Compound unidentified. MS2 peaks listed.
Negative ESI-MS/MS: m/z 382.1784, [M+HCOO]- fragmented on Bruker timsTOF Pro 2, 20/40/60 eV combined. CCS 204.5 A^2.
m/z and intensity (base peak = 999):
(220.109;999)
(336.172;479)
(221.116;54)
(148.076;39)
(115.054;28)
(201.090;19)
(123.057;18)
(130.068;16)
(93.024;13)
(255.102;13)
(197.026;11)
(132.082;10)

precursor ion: C21H24N3O4-
fragments: 336.172 C20H22N3O2-, 220.109 C11H14N3O2-, 148.076 C9H10NO-
formula: C20H23N3O2
smiles: O=C(NCc1ccnc(OCC2CC2)c1)NC1Cc2ccccc2C1
